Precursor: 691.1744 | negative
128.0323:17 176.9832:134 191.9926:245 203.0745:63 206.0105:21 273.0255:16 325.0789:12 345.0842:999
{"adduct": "[2M-H]-", "formula": "C13H16F2N4O3S", "instrument": "Bruker timsTOF Pro 2", "collision_energy": "stepped 20/40/60 eV", "ccs": "248.9"}
